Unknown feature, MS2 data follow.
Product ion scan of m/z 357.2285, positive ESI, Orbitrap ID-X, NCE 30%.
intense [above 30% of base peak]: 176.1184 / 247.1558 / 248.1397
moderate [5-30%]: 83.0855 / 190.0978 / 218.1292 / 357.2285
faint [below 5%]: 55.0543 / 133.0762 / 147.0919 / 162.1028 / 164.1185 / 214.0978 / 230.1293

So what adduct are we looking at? [M+H]+. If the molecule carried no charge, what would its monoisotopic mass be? 356.2212. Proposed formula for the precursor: C20H29N4O2+. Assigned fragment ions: 247.1558 C13H19N4O+, 218.1292 C12H16N3O+, 190.0978 C10H12N3O+, 176.1184 C10H14N3+, 83.0855 C6H11+. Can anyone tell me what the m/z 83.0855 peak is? C6H11+. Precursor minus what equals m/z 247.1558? C7H10O. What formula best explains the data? C20H28N4O2. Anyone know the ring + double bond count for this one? 9. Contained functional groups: amide, piperidine, pyrimidine. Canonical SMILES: O=C(C1CN(C(=O)C2CCCCC2)C1)N1CCC(c2ccncn2)CC1.
